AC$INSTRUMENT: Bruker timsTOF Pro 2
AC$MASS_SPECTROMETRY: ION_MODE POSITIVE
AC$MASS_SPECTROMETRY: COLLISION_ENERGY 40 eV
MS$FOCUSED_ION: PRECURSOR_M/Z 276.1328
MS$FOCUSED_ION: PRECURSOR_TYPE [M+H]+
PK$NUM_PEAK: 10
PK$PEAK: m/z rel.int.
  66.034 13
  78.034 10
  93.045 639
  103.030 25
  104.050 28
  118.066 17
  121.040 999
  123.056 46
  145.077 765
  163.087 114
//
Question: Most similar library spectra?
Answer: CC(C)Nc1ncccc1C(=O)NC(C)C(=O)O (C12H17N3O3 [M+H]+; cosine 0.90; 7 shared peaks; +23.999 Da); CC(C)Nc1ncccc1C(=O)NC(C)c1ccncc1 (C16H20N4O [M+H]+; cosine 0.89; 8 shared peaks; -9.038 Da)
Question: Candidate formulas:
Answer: C11H21ClF3NO (-3.1 ppm), C12H16F3N3O (+3.6 ppm), C10H13N9O (+4.4 ppm), C12H19F2N3S (-4.5 ppm), C9H17N5O5 (+9.3 ppm); 16 CHNOPSFCl formulas within 10 ppm
Question: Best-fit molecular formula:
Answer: C12H16F3N3O
Question: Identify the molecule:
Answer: N-methyl-2-[(propan-2-yl)amino]-N-(2,2,2-trifluoroethyl)pyridine-3-carboxamide
Question: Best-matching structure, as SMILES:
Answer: CC(C)Nc1ncccc1C(=O)N(C)CC(F)(F)F
